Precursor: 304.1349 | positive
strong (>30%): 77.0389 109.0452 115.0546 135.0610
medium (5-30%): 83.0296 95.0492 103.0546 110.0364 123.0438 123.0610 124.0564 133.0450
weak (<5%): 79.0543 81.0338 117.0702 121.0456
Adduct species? [M+H]+. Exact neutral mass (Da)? 303.1271. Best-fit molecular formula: C17H18FNO3. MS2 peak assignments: 135.0610 C9H8F+; 109.0452 C7H6F+; 77.0389 C6H5+. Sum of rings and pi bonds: 9. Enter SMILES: O=C(COc1ccccc1O)NCCCc1cccc(F)c1. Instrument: Bruker timsTOF Pro 2. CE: 60 eV. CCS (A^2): 166.3.
